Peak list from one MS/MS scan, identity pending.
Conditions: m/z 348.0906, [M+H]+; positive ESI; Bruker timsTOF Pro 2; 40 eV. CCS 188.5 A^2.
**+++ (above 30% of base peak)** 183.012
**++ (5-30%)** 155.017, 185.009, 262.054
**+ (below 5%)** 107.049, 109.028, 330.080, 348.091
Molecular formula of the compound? C17H17NO5S
Tentative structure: CS(=O)(=O)c1cccc(C(=O)Nc2ccc3c(c2)OCCCO3)c1
